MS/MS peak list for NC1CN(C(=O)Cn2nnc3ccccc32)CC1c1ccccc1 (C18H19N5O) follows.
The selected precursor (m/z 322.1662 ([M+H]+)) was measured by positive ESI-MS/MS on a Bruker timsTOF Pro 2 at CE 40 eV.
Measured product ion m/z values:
91.055 17, 104.050 16, 104.063 26,
115.055 19, 117.058 15, 117.071 45,
120.045 15, 122.061 17, 128.063 19,
129.070 85, 132.081 74, 144.081 33,
146.097 100, 147.057 16, 158.097 11
